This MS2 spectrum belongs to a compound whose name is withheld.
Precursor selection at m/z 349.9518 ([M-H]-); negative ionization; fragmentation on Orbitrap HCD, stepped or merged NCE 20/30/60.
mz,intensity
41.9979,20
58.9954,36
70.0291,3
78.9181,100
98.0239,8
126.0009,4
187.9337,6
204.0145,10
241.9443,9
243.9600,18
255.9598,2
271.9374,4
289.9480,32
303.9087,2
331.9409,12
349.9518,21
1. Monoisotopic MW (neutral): 350.9598
2. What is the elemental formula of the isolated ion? C11H13BrNO3S2-
3. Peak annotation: 289.9480 C9H9BrNO3S-; 243.9600 C8H7BrNO3-; 78.9181 Br-; 58.9954 C2H3S-; 41.9979 CNO-
4. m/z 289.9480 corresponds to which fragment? C9H9BrNO3S-
5. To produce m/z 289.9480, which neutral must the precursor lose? C2H4S
6. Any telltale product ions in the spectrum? 78.9181 = bromide; 41.9979 = cyanate
7. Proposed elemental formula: C11H14BrNO3S2
8. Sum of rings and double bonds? 5
9. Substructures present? amide; alcohol; thioether; furan; aryl bromide
10. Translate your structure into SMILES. O=C(NCC1(O)CSCCSC1)c1ccc(Br)o1
